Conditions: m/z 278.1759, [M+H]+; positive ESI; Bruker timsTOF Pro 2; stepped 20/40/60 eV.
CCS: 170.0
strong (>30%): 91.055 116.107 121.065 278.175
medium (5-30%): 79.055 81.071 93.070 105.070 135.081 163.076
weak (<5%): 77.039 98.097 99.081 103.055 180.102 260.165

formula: C16H23NO3
smiles: COc1ccccc1CCC(=O)NC1CCC(O)CC1
